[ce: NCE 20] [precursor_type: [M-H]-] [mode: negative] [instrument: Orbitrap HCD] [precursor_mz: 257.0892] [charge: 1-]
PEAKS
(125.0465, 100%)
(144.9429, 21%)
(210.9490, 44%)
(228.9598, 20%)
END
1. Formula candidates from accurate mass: C9H14N4O5 (+0.2 ppm), C9H20ClFN2OS (-1.6 ppm), C10H18N4S2 (-3.1 ppm); 10 CHNOPSFCl formulas within 5 ppm
2. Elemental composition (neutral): C9H14N4O5
3. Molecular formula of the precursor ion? C9H13N4O5-
4. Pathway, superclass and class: Carbohydrates / Nucleosides
5. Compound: Acadesine
6. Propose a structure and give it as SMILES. NC(=O)c1ncn(C2OC(CO)C(O)C2O)c1N
7. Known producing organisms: Neurospora crassa
